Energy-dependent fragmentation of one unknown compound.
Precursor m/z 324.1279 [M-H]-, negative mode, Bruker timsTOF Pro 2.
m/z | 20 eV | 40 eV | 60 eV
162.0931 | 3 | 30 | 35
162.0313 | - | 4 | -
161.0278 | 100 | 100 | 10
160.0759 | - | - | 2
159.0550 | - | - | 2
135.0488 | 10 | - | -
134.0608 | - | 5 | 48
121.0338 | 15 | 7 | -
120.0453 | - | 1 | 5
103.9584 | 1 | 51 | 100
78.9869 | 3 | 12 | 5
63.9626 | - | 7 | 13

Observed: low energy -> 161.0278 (C6H9O3S-) base peak; high energy -> 103.9584 (C2O3S-) base peak.
Major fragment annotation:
162.0931 C10H12NO-, 161.0278 C6H9O3S-, 134.0608 C8H8NO-, 121.0338 C4H9O2S-, 103.9584 C2O3S-, 78.9869 CH3O2S-, 63.9626 O2S-
Formula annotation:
C16H23NO4S
Please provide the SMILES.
O=C(CS(=O)(=O)CC(C)C)N1CCC(C)c2cccc(O)c21
